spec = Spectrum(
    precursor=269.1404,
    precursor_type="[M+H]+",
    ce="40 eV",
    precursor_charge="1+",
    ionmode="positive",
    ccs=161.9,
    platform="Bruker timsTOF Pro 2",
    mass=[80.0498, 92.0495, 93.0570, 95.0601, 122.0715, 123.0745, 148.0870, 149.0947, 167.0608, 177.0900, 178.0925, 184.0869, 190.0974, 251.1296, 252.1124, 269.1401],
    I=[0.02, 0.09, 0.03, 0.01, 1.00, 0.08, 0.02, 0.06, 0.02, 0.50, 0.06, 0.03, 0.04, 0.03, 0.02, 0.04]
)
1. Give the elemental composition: C15H16N4O
2. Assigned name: 1-(6-{[(pyridin-2-yl)methyl]amino}pyridin-3-yl)pyrrolidin-2-one
3. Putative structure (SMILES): O=C1CCCN1c1ccc(NCc2ccccn2)nc1
